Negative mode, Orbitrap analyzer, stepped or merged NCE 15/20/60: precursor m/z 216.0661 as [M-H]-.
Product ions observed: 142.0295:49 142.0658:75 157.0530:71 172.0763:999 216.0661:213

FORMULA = C12H11NO3
SMILES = COc1ccc2nc(C)cc(C(=O)O)c2c1
